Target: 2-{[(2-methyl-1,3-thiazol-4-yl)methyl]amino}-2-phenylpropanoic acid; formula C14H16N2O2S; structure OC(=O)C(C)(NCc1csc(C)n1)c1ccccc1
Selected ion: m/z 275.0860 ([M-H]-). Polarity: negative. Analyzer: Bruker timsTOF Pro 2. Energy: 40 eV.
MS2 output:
70.9971:100 98.0078:5 112.0218:40 119.0612:6
